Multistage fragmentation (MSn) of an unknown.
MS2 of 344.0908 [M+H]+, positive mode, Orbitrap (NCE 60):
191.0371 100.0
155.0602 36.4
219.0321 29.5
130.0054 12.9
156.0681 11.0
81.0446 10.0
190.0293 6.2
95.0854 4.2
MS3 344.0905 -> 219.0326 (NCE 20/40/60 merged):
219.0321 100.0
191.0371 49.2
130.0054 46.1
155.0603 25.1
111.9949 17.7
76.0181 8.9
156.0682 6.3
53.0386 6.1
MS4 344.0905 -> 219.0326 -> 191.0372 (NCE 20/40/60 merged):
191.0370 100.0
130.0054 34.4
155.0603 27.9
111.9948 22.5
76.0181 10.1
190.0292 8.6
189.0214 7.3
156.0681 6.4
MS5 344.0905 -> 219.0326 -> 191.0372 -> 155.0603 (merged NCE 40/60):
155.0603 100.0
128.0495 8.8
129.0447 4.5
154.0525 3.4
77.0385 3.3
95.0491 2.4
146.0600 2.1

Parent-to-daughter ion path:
C16H15ClN5O2+ -(C5H7N3O)-> C11H8ClN2O+ -(CO)-> C10H8ClN2+ -(ClH)-> C10H7N2+
Which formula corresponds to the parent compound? C16H14ClN5O2. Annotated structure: O=C(Cn1cccn1)N1CCc2nc3ccc(Cl)cn3c(=O)c2C1.
